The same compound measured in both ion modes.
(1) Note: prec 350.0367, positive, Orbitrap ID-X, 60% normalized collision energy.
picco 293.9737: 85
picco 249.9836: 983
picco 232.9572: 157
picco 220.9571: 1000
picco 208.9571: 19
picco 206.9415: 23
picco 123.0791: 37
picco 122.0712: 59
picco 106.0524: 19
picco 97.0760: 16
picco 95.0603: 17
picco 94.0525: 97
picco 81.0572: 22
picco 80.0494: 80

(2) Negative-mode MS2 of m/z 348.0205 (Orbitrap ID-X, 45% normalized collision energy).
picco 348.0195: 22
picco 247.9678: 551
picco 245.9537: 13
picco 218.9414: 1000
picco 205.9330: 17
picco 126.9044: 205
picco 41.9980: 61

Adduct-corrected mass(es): 349.0294 from 350.0367 as [M+H]+; 349.0278 from 348.0205 as [M-H]-.
1. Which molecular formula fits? C11H16IN3O2
2. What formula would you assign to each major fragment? from the [M-H]- precursor, 247.9678 C6H7IN3-; 218.9414 C5H4IN2-; 126.9044 I-; 41.9980 CNO-
3. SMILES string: CC(C)(C)OC(=O)N1CCc2nc(I)[nH]c2C1
